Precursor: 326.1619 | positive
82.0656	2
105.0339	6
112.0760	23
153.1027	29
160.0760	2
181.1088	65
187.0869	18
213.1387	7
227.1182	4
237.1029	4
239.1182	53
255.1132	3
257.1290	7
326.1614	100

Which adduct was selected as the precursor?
[M+H]+
Possible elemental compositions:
C17H19N5O2 (+2.3 ppm), C15H24N3O3P (-2.8 ppm), C14H25F2NO3S (+7.1 ppm); 31 CHNOPSFCl formulas within 10 ppm
Suggest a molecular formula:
C17H19N5O2
Number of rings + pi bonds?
11
Molecular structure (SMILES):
OC1(Cn2ccnn2)CCN(Cc2cc(-c3ccccc3)on2)C1
Instrument:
Bruker timsTOF Pro 2
CE:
20 eV
CCS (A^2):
180.7
